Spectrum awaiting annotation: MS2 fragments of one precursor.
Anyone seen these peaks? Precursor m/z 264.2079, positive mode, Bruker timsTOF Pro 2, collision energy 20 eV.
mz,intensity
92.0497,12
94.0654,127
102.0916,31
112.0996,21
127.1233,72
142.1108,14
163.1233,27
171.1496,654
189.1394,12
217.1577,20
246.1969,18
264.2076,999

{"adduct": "[M+H]+", "formula": "C15H25N3O", "name": "1-{2-ethyl-4-[(pyridin-3-yl)methyl]piperazin-1-yl}propan-2-ol", "smiles": "CCC1CN(Cc2cccnc2)CCN1CC(C)O"}
